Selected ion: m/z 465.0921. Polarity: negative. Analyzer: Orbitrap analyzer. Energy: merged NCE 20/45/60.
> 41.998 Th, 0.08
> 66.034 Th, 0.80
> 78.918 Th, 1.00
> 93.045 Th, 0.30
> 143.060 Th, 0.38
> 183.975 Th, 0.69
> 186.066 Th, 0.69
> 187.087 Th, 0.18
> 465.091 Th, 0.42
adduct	[M-H]-
neutral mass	466.1004
formula	C23H23BrN4O2
fragments	186.066 C10H8N3O-; 183.975 C7H7BrN-; 143.060 C9H7N2-; 78.918 Br-; 66.034 C4H4N-
diagnostic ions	78.918 = bromide, 41.998 = cyanate
rdbe	14
class	Piperidines / N-acylpiperidines
smiles	Cc1cc(Br)ccc1NC(=O)C1CCN(C(=O)c2cccn2-c2cccnc2)CC1
name	N-(4-BROMO-2-METHYLPHENYL)-1-[1-(PYRIDIN-3-YL)-1H-PYRROLE-2-CARBONYL]PIPERIDINE-4-CARBOXAMIDE
